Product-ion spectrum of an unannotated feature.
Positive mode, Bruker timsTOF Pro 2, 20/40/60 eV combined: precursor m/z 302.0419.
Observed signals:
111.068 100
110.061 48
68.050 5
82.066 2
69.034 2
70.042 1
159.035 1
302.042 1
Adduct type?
[M+H]+
Neutral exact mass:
301.0340
Formula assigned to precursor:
C13H14ClFNO2S+
Which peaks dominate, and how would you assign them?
111.068 C6H9NO+; 110.061 C6H8NO+; 68.050 C4H6N+
What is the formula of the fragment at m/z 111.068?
C6H9NO+
The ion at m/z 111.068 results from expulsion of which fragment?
C7H5ClFOS
Determine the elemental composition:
C13H13ClFNO2S
Compute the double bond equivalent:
7
Functional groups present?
benzene ring; aryl fluoride; aryl chloride
Structural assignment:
Clc1cccc(F)c1CS(=O)Cc1nc(C)c(C)o1
